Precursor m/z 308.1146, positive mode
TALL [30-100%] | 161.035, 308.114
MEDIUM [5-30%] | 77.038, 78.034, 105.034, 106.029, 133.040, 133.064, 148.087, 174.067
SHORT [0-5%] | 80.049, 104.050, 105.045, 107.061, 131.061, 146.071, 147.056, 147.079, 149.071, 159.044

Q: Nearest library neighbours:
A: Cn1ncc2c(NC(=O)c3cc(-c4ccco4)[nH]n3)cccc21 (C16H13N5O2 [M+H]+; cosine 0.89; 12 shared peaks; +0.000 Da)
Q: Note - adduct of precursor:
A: [M+H]+
Q: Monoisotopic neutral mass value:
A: 307.1069
Q: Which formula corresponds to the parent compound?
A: C16H13N5O2
Q: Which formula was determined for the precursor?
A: C16H14N5O2+
Q: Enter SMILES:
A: Cn1ncc2ccc(NC(=O)c3cc(-c4ccco4)[nH]n3)cc21
Q: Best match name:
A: 5-(furan-2-yl)-N-(1-methyl-1H-indazol-6-yl)-1H-pyrazole-3-carboxamide
Q: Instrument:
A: Bruker timsTOF Pro 2
Q: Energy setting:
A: stepped 20/40/60 eV
Q: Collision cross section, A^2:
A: 176.7
